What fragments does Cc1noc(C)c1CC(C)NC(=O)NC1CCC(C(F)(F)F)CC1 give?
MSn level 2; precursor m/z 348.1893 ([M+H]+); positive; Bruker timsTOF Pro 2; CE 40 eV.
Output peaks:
95.075:11[C6H9N+] 96.082:40[C6H10N+] 131.067:16[C7H9F2+] 137.107:8[C8H13N2+] 138.092:100 155.118:18[C8H15N2O+] 181.098:13[C9H13N2O2+]
